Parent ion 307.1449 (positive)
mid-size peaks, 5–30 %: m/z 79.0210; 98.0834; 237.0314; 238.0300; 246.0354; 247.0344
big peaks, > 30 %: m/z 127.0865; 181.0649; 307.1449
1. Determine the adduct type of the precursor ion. [M+H-H2O]+
2. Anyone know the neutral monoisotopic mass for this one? 324.1474
3. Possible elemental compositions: C11H22ClFN6O2 (+1.6 ppm), C19H20N2O3 (+2.5 ppm), C17H22F2N2S (+3.1 ppm); 22 CHNOPSFCl formulas within 5 ppm
4. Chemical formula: C19H20N2O3
5. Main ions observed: 181.0649 C13H9O+, 127.0865 C6H11N2O+
6. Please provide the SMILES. CN1CCN(C(=O)c2ccccc2-c2ccccc2C(=O)O)CC1
7. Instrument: Orbitrap ID-X
8. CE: NCE 20%
